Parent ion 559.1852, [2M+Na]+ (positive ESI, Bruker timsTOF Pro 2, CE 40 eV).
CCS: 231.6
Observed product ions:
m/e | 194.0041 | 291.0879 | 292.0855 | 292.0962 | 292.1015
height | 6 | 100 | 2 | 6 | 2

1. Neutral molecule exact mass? 268.0979
2. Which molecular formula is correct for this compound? C13H17ClN2O2
